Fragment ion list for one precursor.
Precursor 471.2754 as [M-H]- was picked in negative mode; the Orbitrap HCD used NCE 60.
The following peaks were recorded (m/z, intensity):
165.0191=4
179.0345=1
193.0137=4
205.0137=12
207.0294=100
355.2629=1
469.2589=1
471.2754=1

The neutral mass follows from [M-H]- as 471.2754 + 1.0073 = 472.2827 Da.
5 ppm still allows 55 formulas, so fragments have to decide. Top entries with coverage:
C28H40O6 +0.4 ppm, 100%
C26H42F2O3S +0.9 ppm, 100%
C21H43ClF2N4OS +2.7 ppm, 99%
C20H43F2N4O2PS +3.0 ppm, 99%
Rather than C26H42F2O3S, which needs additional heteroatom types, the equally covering C28H40O6 is selected (+0.4 ppm, RDBE 9).
With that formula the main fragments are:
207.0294 C10H7O5-, loss of C18H32O
205.0137 C10H5O5-, loss of C18H34O
193.0137 C9H5O5-, loss of C19H34O
165.0191 C8H5O4-, loss of C20H34O2
Which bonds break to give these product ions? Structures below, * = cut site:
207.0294 *CC(*)c1c(O)c(C=O)c(O)c(C=O)c1O
205.0137 *CC(*)c1c(O)c(C=O)c(O)c(C=O)c1O
193.0137 *C(*)c1c(O)c(C=O)c(O)c(C=O)c1O
Note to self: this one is CC(C)CC(c1c(O)c(C=O)c(O)c(C=O)c1O)C1(C)CCC2C1C1C(CCC2(C)O)C1(C)C, C28H40O6.
Class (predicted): Lipids and lipid-like molecules > Prenol lipids > Sesquiterpenoids
